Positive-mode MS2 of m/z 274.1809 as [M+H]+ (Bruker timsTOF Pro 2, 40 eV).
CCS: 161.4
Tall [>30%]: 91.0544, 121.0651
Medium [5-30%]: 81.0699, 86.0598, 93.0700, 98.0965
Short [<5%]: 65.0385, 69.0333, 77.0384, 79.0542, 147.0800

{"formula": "C17H23NO2", "smiles": "C1(C(=O)NCC2(c3ccccc3OC)CCCC2)CC1"}
